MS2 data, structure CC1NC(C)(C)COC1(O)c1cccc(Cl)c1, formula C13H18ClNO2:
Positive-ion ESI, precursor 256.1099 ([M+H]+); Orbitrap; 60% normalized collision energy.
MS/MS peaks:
**large, 30-100%** 131.073 [C9H9N+],139.031 [C8H8Cl+],103.054 [C8H7+],166.042 [C9H9ClN+],167.050,130.065 [C9H8N+],132.081 [C9H10N+]
**medium, 5-30%** 55.054 [C4H7+],56.049 [C3H6N+],71.073 [C4H9N+],150.023 [C9H7Cl+],115.054 [C9H7+],72.081 [C4H10N+]
**small, 0-5%** 95.049 [C6H7O+],84.081 [C5H10N+]
